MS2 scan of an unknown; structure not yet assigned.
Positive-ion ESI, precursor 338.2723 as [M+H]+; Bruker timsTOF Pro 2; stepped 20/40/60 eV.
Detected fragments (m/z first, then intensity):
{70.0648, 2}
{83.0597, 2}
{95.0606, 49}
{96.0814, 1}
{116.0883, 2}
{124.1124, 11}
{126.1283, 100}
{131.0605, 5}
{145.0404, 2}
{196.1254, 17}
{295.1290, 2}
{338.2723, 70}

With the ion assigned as [M+H]+, the free molecule has mass 338.2723 - 1.0073 = 337.2650.
There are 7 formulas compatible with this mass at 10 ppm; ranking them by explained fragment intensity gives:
C18H32FN5 +2.5 ppm, 95%
C20H35NO3 +9.9 ppm, 60%
C15H33F2N5O -0.9 ppm, 54%
The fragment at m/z 95.0606 argues against C20H35NO3, since only C18H32FN5 gives a fit, namely C5H7N2+.
Most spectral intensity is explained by C18H32FN5; it sits at +2.5 ppm with RDBE 5.
Annotated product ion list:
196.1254 C10H15FN3+, loss of C8H18N2
131.0605 C8H7N2+, loss of C10H26FN3
126.1283 C8H16N+, loss of C10H17FN4
124.1124 C8H14N+, loss of C10H19FN4
95.0606 C5H7N2+, loss of C13H26FN3
Fragment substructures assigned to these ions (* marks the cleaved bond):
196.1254 *CC1CC(F)CN1Cc1nccn1C
126.1283 *C(C)C1CCN(C)CC1
124.1124 *C(C)C1CCN(C)CC1
95.0606 *Cc1nccn1C
Candidate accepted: CC(NCC1CC(F)CN1Cc1nccn1C)C1CCN(C)CC1, C18H32FN5.
